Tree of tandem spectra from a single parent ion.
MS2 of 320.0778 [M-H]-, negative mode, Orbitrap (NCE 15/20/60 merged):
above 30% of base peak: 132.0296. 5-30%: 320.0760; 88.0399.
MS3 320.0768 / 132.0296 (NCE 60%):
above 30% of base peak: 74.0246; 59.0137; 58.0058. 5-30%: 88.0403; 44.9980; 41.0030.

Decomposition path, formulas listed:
C15H14NO7-, minus C11H8O3 gives C4H6NO4-
Formula: C15H15NO7
Class: Coumarins and derivatives / Hydroxycoumarins
Smiles: Cc1cc(=O)oc2c(CN(CC(=O)O)CC(=O)O)c(O)ccc12
Name: Calcein Blue
